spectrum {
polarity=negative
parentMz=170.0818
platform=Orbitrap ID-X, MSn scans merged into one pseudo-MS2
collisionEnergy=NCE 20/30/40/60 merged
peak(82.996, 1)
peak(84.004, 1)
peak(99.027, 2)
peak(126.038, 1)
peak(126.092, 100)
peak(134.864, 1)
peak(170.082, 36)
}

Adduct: [M-H]-
Candidate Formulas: C8H13NO3 (-2.7 ppm)
Formula: C8H13NO3
Rdbe: 3
Smiles: C1(CC(=O)O)CCC(=O)N1CC
